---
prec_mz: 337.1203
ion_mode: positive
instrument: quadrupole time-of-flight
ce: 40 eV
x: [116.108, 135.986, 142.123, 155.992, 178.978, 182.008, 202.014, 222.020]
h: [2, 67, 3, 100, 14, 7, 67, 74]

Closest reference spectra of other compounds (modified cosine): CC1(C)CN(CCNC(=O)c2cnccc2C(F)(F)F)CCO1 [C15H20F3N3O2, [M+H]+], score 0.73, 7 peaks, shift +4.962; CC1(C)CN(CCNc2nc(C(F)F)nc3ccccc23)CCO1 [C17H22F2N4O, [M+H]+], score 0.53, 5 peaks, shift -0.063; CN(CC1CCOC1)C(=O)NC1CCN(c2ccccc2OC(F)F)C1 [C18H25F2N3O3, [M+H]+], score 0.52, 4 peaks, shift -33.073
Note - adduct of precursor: [M+H]+
Formula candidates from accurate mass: C9H17FN8O3S (+0.6 ppm), C10H21N6O3PS (-1.0 ppm), C14H19F3N2O2S (+3.2 ppm), C14H14F2N6O2 (-4.8 ppm); 79 CHNOPSFCl formulas within 10 ppm
Proposed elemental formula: C14H19F3N2O2S
Give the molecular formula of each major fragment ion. 222.020 C8H7F3NOS+, 202.014 C8H6F2NOS+, 178.978 C6H2F3OS+
Which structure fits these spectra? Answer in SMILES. CCC1CN(CCNC(=O)c2cscc2C(F)(F)F)CCO1
